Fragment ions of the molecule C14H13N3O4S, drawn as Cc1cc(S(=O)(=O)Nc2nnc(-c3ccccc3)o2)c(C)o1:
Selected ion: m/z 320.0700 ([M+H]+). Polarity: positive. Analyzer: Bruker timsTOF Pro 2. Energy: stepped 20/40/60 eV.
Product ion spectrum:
TALL, above 30% of base peak: [111.0447 159.0118 [C6H7O3S+] 320.0705 [C14H14N3O4S+]]
MEDIUM, 5-30%: [95.0497 [C6H7O+] 110.0606 153.0673 256.1088]
SHORT, below 5%: [117.0012 [C4H5O2S+] 162.0671 [C8H8N3O+] 171.0928]
Ion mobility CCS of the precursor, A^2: 173.2
